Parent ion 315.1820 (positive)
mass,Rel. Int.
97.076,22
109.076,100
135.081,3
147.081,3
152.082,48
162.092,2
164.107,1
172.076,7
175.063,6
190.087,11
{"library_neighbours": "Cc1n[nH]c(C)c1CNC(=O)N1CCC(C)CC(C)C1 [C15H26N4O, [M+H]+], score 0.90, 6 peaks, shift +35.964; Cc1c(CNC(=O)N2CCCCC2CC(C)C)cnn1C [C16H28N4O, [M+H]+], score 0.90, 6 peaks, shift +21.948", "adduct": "[M+H]+", "candidate_formulas": "C17H22N4O2 (+1.4 ppm), C14H23FN4O3 (-2.2 ppm), C14H26ClF3N2 (+3.4 ppm), C16H27ClN2O2 (-4.4 ppm); 28 CHNOPSFCl formulas within 10 ppm", "formula": "C17H22N4O2", "precursor_ion": "C17H23N4O2+", "smiles": "COc1ccc2c(c1)CN(C(=O)NCc1cnn(C)c1C)CC2", "name": "N-[(1,5-dimethyl-1H-pyrazol-4-yl)methyl]-7-methoxy-1,2,3,4-tetrahydroisoquinoline-2-carboxamide", "instrument": "Bruker timsTOF Pro 2", "collision_energy": "40 eV", "ccs": "176.9"}
